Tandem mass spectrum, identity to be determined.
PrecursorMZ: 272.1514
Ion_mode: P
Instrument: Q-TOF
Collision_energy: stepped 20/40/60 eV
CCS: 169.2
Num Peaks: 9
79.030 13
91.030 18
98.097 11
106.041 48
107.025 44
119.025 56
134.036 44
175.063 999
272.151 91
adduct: [M+H]+
formula: C14H17N5O
smiles: n1c(C)nc2ccc(NC(=O)N3CCC34CCC4)cn12
